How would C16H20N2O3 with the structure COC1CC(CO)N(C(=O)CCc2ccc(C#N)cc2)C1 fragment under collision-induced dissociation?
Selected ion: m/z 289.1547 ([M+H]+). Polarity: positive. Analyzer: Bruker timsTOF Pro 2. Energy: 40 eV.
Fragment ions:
Mass | 80.0499 | 82.0653 | 100.0759 | 103.0543 | 114.0919 | 116.0497 | 130.0653 | 132.1023
Int. | 8 | 53 | 60 | 29 | 7 | 14 | 100 | 52
label | C5H6N+ | C5H8N+ | C5H10NO+ | C8H7+ | C6H12NO+ | C8H6N+ | C9H8N+ | C6H14NO2+
